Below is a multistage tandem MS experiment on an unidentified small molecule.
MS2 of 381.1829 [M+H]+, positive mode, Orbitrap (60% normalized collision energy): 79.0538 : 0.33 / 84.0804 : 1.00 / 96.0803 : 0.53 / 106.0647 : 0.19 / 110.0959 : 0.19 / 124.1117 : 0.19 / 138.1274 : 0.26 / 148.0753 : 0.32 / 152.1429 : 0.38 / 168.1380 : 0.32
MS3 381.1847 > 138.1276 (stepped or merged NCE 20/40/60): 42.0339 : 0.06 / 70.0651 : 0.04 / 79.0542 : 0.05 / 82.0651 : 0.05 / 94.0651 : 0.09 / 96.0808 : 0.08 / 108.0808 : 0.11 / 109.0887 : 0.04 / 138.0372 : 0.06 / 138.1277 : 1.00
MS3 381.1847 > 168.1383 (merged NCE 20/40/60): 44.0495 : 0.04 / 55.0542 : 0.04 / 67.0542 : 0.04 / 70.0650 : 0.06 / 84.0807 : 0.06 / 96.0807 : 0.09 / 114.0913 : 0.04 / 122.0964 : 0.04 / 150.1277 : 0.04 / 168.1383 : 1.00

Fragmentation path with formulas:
C19H29N2O4S+ -(C10H13NO4S)-> C9H16N+
C19H29N2O4S+ -(C9H11NO3S)-> C10H18NO+
Formula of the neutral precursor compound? C19H28N2O4S
Propose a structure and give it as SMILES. CC(=O)Nc1cc(S(=O)(=O)N2CCCC(CC3CCOC3)C2)ccc1C
